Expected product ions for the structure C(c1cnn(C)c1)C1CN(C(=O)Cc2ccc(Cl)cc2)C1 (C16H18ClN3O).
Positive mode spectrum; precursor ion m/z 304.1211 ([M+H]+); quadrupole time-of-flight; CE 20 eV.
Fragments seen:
- 30-100%: 304.122	152.119	135.092
- 5-30%: 125.016	95.061	123.092
- 0-5%: 153.103
